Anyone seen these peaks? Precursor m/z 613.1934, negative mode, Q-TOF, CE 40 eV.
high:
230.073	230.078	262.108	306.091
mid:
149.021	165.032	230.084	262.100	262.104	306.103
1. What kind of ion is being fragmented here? [2M-H]-
2. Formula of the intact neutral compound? C14H17N3O3S
3. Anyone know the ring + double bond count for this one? 8
4. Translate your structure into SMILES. COCC1(C(=O)O)CCN(c2ncnc3c(C)csc23)C1
